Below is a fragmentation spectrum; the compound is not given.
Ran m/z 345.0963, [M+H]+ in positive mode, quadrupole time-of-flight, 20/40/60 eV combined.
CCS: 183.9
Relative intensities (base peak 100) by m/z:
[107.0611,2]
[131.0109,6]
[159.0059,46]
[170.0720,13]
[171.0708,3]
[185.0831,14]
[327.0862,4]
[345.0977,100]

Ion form [M+H]+; neutral M computed as 345.0963 - 1.0073 = 344.0890.
For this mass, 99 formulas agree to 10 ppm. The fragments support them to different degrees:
C12H9FN10O2 -1.1 ppm, 100%
C12H17N4O6P +1.3 ppm, 100%
C17H11F3N4O +1.5 ppm, 100%
C14H12F4N4O2 -1.8 ppm, 100%
C11H13FN6O6 +2.8 ppm, 100%
On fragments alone C17H11F3N4O and C12H9FN10O2 are a draw. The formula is C17H11F3N4O (+1.5 ppm, RDBE 13).
Given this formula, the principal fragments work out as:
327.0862 C17H10F3N4+, loss of water (H2O)
159.0059 C7H2F3O+, loss of C10H10N4
131.0109 C6H2F3+, loss of C11H10N4O
Candidate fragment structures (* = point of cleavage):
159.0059 *C(=O)c1c(F)cc(F)cc1F
131.0109 *c1c(F)cc(F)cc1F
Assigned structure O=C(Nc1ccc(Nc2ncccn2)cc1)c1c(F)cc(F)cc1F; molecular formula C17H11F3N4O.
